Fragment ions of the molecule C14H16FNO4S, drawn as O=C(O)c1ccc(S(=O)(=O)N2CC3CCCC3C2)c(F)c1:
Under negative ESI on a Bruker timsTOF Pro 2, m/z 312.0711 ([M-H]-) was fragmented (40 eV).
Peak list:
63.9627 3 O2S-
64.9701 4 HO2S-
74.0160 4 C6H2-
75.0237 14 C6H3-
94.0222 79 C6H3F-
94.9959 12
110.0168 6 C6H3FO-
138.9856 55 C6H3O2S-
157.9842 93 C6H3FO2S-
174.0594 65 C7H12NO2S-
248.0748 59 C13H14NO2S-
268.0811 100 C13H15FNO2S-
CCS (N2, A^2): 174.2
